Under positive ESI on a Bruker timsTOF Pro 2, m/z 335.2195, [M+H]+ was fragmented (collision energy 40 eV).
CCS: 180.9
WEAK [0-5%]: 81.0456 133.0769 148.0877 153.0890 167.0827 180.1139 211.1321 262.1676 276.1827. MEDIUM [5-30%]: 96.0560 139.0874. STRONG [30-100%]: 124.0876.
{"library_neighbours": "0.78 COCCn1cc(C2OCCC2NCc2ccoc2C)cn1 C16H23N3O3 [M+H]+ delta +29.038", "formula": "C16H26N6O2", "fragments": "167.0827 C8H11N2O2+; 139.0874 C7H11N2O+; 124.0876 C6H10N3+; 96.0560 C4H6N3+; 81.0456 C4H5N2+", "groups": "methoxy; secondary amine; pyrazole", "smiles": "CCn1nc(C)c(CNC2CCOC2c2cnn(CCOC)c2)n1"}
